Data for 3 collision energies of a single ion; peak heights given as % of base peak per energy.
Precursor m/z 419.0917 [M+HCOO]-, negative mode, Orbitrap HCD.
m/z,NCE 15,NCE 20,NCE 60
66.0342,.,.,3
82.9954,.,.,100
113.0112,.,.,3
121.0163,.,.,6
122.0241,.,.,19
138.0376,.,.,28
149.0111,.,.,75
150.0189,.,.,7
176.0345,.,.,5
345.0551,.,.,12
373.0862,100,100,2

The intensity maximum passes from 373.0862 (C18H17N2O5S-) at low energy to 82.9954 (C4H3S-) at high energy.
{"fragments": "373.0862 C18H17N2O5S-; 345.0551 C16H13N2O5S-; 149.0111 C7H3NO3-; 138.0376 C7H8NS-; 122.0241 C6H4NO2-; 82.9954 C4H3S-", "formula": "C18H18N2O5S", "smiles": "c1cc2c(cc1NC(=O)C1COCC(=O)N1Cc1cccs1)OCCO2"}
